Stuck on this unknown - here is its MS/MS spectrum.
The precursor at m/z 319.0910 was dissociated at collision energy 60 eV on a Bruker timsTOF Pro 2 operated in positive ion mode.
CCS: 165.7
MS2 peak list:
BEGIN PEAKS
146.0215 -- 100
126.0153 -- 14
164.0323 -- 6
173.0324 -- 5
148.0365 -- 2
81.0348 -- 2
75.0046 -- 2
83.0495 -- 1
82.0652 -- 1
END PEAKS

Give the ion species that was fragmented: [M+H]+
Give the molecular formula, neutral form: C13H13F3N2O4
What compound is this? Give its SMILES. O=C(NC1(C(=O)O)CCOCC1)c1ccc(C(F)(F)F)cn1
